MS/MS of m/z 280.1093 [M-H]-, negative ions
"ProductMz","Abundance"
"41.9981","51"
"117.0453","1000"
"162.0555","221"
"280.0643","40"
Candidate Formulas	C16H15N3O2 (+0.5 ppm), C9H15N9S (-1.9 ppm), C10H21Cl2N5 (-2.9 ppm); 11 CHNOPSFCl formulas within 5 ppm
Formula	C16H15N3O2
Fragments	162.0555 C9H8NO2-; 117.0453 C7H5N2-; 41.9981 CNO-
Diagnostic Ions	41.9981 = cyanate
Groups	alcohol, nitrile, urea, benzene ring
Smiles	N#Cc1ccc(NC(=O)NCC(O)c2ccccc2)cc1
Instrument	Orbitrap ID-X
Collision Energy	NCE 20
